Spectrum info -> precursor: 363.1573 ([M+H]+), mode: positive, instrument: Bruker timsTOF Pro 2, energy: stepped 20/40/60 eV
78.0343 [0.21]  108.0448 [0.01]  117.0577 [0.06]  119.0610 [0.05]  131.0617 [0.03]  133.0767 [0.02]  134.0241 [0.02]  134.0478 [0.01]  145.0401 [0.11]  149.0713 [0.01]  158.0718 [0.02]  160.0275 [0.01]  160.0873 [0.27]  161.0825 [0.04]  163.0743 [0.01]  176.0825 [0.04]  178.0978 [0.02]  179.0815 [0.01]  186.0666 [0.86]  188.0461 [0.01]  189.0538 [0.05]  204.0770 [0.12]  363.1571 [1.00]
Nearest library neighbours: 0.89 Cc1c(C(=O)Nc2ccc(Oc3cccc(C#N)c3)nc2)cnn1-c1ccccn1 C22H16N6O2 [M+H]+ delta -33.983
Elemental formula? C19H18N6O2
Give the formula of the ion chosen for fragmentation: C19H19N6O2+
What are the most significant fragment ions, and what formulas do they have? 204.0770 C10H10N3O2+, 186.0666 C10H8N3O+, 176.0825 C9H10N3O+, 161.0825 C8H9N4+, 160.0873 C9H10N3+, 145.0401 C8H5N2O+, 119.0610 C7H7N2+, 78.0343 C5H4N+
What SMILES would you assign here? Cc1c(C(=O)Nc2ccc3oc(N(C)C)nc3c2)cnn1-c1ccccn1
State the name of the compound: N-[2-(dimethylamino)-1,3-benzoxazol-5-yl]-5-methyl-1-(pyridin-2-yl)-1H-pyrazole-4-carboxamide
